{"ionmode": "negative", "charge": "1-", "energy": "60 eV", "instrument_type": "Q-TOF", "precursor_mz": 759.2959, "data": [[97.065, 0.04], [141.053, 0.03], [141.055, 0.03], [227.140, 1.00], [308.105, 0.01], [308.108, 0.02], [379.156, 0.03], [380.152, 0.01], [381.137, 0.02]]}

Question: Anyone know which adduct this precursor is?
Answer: [2M-H]-
Question: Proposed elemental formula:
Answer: C19H25ClN2O4
Question: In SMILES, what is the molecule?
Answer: CC(C)(CC(=O)O)CC(=O)N1CCN(C(=O)Cc2ccccc2Cl)CC1
